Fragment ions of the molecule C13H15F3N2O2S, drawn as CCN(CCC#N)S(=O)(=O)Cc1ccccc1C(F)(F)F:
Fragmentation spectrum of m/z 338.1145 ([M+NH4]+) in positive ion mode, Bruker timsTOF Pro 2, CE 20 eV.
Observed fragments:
W [<5%]: m/z 237.1185
M [5-30%]: m/z 257.1273 338.1149
S [>30%]: m/z 159.0422 200.0692
